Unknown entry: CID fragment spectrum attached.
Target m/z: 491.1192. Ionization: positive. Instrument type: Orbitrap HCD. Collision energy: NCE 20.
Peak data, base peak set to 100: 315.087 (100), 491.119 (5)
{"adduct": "[M+H]+", "precursor_ion": "C23H23O12+", "fragments": "315.087 C17H15O6+", "formula": "C23H22O12", "rdbe": "13", "class": "Flavonoid glycosides", "smiles": "COc1ccc(-c2cc(=O)c3c(O)c(OC)c(OC4OC(C(=O)O)C(O)C(O)C4O)cc3o2)cc1", "name": "Comanthoside B"}
